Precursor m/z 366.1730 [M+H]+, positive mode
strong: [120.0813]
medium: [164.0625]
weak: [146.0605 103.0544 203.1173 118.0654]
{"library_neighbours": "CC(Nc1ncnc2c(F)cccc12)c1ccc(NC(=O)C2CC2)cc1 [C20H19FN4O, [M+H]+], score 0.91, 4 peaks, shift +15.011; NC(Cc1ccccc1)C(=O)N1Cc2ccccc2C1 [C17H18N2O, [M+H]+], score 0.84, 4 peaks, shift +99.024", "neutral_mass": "365.1652", "candidate_formulas": "C20H20FN5O (+1.5 ppm), C9H23ClF3N9O (-2.5 ppm), C10H26F3N7S2 (+3.8 ppm); 60 CHNOPSFCl formulas within 10 ppm", "formula": "C20H20FN5O", "fragments": "164.0625 C8H7FN3+, 120.0813 C8H10N+", "smiles": "c1cc(NC(=O)NC2CC2)ccc1C(C)Nc1ncnc2c(F)cccc12", "instrument": "Bruker timsTOF Pro 2", "collision_energy": "40 eV", "ccs": "197.9"}
